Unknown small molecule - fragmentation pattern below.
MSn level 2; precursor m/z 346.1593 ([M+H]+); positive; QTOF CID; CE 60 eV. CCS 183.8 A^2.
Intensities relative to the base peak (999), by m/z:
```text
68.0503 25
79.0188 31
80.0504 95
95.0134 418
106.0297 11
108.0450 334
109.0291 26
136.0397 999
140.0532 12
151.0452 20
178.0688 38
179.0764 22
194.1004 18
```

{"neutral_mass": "345.1511", "precursor_ion": "C18H24N3O2S+", "fragments": "178.0688 C10H12NS+; 136.0397 C7H6NO2+; 108.0450 C6H6NO+; 80.0504 C5H6N+; 79.0188 C5H3O+", "formula": "C18H23N3O2S", "rdbe": "9", "groups": "amide; pyridine; piperidine; thiazole", "smiles": "CC(C)c1csc(C2CCCN(C(=O)c3ccc(=O)n(C)c3)C2)n1"}
